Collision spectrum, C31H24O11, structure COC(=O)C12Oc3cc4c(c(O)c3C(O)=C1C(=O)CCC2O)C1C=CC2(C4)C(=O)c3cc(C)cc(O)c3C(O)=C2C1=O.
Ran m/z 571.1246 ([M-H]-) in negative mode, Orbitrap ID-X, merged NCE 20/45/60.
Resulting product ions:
strong (>30%): 333.074 357.074 373.070 375.085 571.124
medium (5-30%): 289.085 307.096 317.080 329.080 345.075 374.078 401.065
